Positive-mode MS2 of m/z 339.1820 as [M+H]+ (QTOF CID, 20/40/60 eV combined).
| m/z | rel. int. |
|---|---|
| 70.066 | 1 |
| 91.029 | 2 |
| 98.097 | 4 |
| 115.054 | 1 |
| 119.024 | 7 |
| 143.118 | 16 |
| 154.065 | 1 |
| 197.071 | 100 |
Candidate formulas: C19H22N4O2 (+1.3 ppm), C15H27FO7 (+1.9 ppm), C14H28FN2O4P (-6.9 ppm), C16H26N4O2S (-8.6 ppm); 39 CHNOPSFCl formulas within 10 ppm. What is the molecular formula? C19H22N4O2. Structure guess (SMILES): CCN1CCCC(NC(=O)Nc2ccnc(-c3ccccc3)c2)C1=O.
